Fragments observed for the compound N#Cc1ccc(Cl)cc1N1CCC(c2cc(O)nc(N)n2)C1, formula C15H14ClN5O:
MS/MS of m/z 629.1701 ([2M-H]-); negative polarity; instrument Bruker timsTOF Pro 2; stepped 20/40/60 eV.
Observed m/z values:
151.007/31(C7H4ClN2-) 271.076/28(C14H12ClN4-) 272.059/103(C14H11ClN3O-) 314.081/1000(C15H13ClN5O-)
Collision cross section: 273.2
